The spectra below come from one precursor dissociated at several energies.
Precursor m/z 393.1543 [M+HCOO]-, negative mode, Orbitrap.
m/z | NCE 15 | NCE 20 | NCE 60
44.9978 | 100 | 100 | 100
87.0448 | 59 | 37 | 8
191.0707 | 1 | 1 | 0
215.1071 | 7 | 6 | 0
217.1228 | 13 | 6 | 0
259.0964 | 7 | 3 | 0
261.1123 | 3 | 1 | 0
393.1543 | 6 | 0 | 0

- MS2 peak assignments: 217.1228 C14H17O2-; 87.0448 C4H7O2-; 44.9978 CHO2-
- What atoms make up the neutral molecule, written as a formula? C19H24O6
- Assigned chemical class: Lipids and lipid-like molecules > Prenol lipids > Terpene lactones
- Identified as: tagitinin C
- SMILES: C=C1C(=O)OC2C=C(C)C(=O)C=CC(C)(O)CC(OC(=O)C(C)C)C12
- Characteristic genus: Tithonia
